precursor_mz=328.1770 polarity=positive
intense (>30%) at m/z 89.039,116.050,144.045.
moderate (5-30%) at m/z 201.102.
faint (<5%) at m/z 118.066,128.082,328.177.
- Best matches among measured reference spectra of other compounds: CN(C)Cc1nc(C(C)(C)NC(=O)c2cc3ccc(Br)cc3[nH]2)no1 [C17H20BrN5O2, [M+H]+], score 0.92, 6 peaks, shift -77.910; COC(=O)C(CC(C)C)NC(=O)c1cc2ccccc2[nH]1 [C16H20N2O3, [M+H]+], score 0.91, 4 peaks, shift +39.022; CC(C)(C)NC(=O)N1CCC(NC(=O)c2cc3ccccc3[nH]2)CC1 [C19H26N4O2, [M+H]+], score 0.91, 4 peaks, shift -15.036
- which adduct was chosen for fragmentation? [M+H]+
- Neutral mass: 327.1695
- Molecular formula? C17H21N5O2
- Give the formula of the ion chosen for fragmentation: C17H22N5O2+
- Top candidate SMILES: CN(C)Cc1nc(C(C)(C)NC(=O)c2cc3ccccc3[nH]2)no1
- Which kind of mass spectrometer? Bruker timsTOF Pro 2
- Which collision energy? 20/40/60 eV combined
- CCS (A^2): 183.1
